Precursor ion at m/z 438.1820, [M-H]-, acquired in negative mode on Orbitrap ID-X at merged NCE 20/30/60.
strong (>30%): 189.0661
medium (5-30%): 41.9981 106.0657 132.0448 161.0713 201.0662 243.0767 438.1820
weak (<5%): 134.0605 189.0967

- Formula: C27H25N3O3
- Structure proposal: c12ccccc1-c1ccccc1CN(C(=O)CCC1NC(=O)N(c3cccc(C)c3)C1=O)C2
